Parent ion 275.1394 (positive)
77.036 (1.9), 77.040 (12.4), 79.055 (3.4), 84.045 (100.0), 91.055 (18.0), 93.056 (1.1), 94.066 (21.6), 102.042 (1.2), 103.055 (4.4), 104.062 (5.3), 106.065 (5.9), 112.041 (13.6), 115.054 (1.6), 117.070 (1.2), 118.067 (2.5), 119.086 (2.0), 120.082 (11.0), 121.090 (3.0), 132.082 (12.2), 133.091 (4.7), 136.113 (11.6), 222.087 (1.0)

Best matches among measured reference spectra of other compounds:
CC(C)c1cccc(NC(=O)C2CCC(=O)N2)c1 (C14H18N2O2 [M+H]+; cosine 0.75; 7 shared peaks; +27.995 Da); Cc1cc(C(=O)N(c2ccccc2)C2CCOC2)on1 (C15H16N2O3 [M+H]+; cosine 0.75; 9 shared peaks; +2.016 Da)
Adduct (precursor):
[M+H]+
Neutral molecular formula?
C15H18N2O3
Precursor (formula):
C15H19N2O3+
What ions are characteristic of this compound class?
91.055 = benzyl/tropylium, 77.040 = phenyl
Key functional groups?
amide, imide, benzene ring
Predicted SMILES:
CC(C)c1ccc(NC(=O)CN2C(=O)CCC2=O)cc1
MS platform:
Bruker timsTOF Pro 2
Collision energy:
60 eV
Collision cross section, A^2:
171.0
